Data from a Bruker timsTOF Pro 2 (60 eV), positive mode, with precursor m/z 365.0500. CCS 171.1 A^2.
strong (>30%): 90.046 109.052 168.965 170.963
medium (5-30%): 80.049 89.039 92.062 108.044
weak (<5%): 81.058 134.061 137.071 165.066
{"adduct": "[M+H]+", "neutral_mass": "364.0423", "precursor_ion": "C16H18BrN2O3+", "formula": "C16H17BrN2O3", "groups": "amide; methoxy; benzene ring; pyridine; aryl bromide", "smiles": "COc1ccc(Br)cc1CN(C)C(=O)c1ccn(C)c(=O)c1"}
